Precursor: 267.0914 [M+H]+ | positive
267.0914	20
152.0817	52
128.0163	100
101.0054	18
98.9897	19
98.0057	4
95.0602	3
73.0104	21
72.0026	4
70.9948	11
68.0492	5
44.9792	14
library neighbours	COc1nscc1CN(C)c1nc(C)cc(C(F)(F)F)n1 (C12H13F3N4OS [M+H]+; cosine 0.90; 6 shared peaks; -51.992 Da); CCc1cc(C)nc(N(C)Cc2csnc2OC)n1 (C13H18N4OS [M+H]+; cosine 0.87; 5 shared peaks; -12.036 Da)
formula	C11H14N4O2S
groups	alcohol, methoxy, pyrimidine
smiles	COc1nscc1CN(C)c1nccc(CO)n1
instrument	Orbitrap ID-X
collision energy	stepped or merged NCE 20/30/60
